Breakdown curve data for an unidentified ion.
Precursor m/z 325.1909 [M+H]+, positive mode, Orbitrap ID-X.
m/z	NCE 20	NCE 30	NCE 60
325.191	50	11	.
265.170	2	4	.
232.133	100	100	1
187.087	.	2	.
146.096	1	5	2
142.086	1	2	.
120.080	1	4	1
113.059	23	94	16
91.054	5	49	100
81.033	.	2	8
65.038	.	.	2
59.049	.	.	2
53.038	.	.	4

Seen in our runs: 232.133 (C14H18NO2+) tops the low-energy scan, 91.054 (C7H7+) tops the high-energy scan.
formula: C20H24N2O2
smiles: COC(=O)C1(Nc2ccccc2)CCN(Cc2ccccc2)CC1
